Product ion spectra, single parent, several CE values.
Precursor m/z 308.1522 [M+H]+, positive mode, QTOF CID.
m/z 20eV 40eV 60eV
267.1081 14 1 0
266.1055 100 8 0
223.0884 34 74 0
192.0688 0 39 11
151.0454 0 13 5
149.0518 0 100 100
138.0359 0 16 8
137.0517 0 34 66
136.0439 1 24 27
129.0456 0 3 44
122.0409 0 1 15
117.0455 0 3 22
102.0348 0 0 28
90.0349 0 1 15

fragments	266.1055 C11H13FN5O2+; 192.0688 C8H7FN5+; 151.0454 C8H6FNO+; 138.0359 C7H5FNO+; 122.0409 C7H5FN+
formula	C14H18FN5O2
smiles	CCOCC(=O)Nc1ccc(-c2nnnn2C(C)C)c(F)c1
